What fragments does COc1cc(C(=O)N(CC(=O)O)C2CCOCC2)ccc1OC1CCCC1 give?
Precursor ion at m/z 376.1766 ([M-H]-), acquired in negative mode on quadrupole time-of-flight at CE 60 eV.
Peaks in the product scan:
[107.0143 ... 0.80, 108.0220 ... 0.22, 121.0299 ... 0.15, 122.0375 ... 0.59, 134.0252 ... 0.17, 135.0321 ... 0.10, 136.0167 ... 0.31, 150.0325 ... 0.11, 162.0188 ... 0.08, 163.0279 ... 1.00, 176.0843 ... 0.21, 178.0513 ... 0.36, 200.0722 ... 0.07, 219.0897 ... 0.11, 247.0852 ... 0.18, 248.0936 ... 0.14]
Ion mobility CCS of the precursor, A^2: 199.2
